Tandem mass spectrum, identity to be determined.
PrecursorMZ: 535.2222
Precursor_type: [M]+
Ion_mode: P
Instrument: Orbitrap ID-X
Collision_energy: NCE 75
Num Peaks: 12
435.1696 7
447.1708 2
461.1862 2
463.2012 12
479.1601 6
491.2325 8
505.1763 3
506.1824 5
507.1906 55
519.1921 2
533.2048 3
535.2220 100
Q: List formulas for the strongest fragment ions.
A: 507.1906 C31H27N2O5+, 506.1824 C31H26N2O5+, 505.1763 C31H25N2O5+, 491.2325 C32H31N2O3+, 479.1601 C29H23N2O5+, 463.2012 C30H27N2O3+, 435.1696 C28H23N2O3+
Q: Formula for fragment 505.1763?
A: C31H25N2O5+
Q: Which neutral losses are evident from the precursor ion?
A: C2H4 (ethylene) to 507.1906; CO2 (carbon dioxide) to 491.2325
Q: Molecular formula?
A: C33H31N2O5+
Q: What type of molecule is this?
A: 1-benzopyrans
Q: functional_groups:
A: carboxylic acid, aniline nitrogen, benzene ring
Q: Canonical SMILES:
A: O1c2c(cc3c4c2CCCN4CCC3)C(c2ccc(C(=O)O)cc2C(=O)O)=c2cc3c4c(c21)CCC[N+]=4CCC3
